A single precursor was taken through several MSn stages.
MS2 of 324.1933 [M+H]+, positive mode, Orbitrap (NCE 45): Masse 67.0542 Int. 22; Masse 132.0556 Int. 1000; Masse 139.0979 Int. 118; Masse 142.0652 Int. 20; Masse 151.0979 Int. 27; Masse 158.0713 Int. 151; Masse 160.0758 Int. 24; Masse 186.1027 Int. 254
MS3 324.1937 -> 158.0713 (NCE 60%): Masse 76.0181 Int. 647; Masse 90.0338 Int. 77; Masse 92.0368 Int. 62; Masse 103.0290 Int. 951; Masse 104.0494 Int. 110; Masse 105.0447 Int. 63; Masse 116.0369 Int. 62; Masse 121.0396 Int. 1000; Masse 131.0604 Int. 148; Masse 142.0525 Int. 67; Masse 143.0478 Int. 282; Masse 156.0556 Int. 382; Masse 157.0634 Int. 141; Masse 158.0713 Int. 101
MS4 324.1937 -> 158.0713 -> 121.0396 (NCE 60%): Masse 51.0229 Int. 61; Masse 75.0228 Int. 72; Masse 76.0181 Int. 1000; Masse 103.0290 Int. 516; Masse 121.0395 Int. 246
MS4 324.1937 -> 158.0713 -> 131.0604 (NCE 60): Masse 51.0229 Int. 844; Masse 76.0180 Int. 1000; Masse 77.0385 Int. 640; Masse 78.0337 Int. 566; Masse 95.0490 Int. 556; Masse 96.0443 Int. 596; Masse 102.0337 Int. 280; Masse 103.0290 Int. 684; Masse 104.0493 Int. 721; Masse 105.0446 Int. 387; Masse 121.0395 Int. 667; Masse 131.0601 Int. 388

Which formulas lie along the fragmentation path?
C17H22N7+ -(C8H14N4)-> C9H8N3+ -(CHN)-> C8H7N2+
1. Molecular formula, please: C17H21N7
2. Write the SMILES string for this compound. CN(C)c1cc(NC2CCN(c3cc(C#N)ccn3)CC2)ncn1
